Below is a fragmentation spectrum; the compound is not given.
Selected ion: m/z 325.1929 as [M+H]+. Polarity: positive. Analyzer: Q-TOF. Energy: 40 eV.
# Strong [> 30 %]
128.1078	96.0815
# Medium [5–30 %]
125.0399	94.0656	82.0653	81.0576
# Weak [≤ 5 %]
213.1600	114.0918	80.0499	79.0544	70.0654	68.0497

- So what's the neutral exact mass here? 324.1849
- Give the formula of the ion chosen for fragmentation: C17H26FN2O3+
- Propose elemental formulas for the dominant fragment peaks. 128.1078 C7H14NO+, 96.0815 C6H10N+, 94.0656 C6H8N+
- State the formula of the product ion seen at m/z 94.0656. C6H8N+
- Precursor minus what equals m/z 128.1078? C10H12FNO2
- Can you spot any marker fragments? 70.0654 = pyrrolinium (proline/pyrrolidine immonium)
- What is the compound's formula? C17H25FN2O3
- RDBE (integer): 6
- What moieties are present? amide; methoxy; tertiary amine; benzene ring; pyrrolidine; aryl fluoride
- Putative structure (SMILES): COC1CC(CN(C)C(=O)CCOc2ccc(F)cc2)N(C)C1
